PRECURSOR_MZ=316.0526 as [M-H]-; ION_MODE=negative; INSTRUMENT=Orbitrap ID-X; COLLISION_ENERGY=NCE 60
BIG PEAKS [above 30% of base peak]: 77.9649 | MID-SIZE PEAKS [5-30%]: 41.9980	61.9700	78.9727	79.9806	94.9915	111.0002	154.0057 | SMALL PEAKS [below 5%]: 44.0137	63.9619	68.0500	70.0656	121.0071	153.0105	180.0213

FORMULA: C12H16ClN3O3S
SMILES: NS(=O)(=O)N1CCCN(C(=O)c2ccc(Cl)cc2)CC1
